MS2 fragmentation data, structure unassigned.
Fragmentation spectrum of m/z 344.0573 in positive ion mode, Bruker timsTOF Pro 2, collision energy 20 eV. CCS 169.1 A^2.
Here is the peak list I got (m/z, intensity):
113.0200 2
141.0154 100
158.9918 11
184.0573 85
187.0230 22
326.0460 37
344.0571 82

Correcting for [M+H]+, the parent compound comes out at 344.0573 - 1.0073 = 343.0500 Da.
Of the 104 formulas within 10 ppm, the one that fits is C15H12F3NO3S (+3.0 ppm, RDBE 9).
Peak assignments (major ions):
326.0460 C15H11F3NO2S+, loss of water (H2O)
184.0573 C9H8F2NO+, loss of C6H5FO2S
Our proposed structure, O=C(NCCS(=O)(=O)c1ccccc1F)c1cc(F)ccc1F, matches the formula C15H12F3NO3S.
